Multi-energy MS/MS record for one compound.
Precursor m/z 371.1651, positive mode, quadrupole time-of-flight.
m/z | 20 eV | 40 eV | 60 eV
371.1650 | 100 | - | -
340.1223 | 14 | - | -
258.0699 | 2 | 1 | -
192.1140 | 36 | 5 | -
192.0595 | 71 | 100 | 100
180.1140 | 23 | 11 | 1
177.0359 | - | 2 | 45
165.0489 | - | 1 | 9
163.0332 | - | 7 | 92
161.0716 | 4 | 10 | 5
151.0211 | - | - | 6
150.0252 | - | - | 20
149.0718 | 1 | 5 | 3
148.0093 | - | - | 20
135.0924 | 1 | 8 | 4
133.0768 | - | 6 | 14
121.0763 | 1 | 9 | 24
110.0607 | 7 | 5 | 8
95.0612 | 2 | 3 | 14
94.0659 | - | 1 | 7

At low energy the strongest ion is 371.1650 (C18H23N6OS+), but at high energy 192.0595 (C9H10N3S+) outgrows it.
Adduct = [M+H]+
Fragments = 340.1223 C17H18N5OS+; 192.1140 C10H14N3O+; 192.0595 C9H10N3S+; 180.1140 C9H14N3O+; 163.0332 C8H7N2S+; 161.0716 C9H9N2O+; 150.0252 C7H6N2S+; 148.0093 C7H4N2S+
Formula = C18H22N6OS
Smiles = Cn1cc(C2C(CNc3ncnc4sc(CC)cc34)CC(=O)N2C)cn1
